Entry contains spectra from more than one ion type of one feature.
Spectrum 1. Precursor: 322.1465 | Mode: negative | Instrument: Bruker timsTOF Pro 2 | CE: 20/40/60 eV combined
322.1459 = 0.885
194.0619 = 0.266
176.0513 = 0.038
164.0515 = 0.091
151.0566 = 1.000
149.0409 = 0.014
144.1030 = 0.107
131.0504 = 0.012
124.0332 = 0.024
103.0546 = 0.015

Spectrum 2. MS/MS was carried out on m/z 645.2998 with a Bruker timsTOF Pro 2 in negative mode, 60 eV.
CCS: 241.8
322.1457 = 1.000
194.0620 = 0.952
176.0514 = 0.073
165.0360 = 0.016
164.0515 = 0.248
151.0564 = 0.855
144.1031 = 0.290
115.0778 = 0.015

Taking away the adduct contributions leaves 323.1538 from 322.1465 as [M-H]-; 323.1535 from 645.2998 as [2M-H]-.
Give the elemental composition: C17H22FNO4
Major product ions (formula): from the [2M-H]- precursor, 322.1457 C17H21FNO4-; 194.0620 C10H9FNO2-; 164.0515 C9H7FNO-; 151.0564 C9H8FO-; 144.1031 C7H14NO2-
Chemical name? 2-ethyl-2-{[(7-fluoro-3,4-dihydro-2H-1-benzopyran-3-yl)formamido]methyl}butanoic acid
Tentative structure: c1cc2c(cc1F)OCC(C(=O)NCC(CC)(CC)C(=O)O)C2
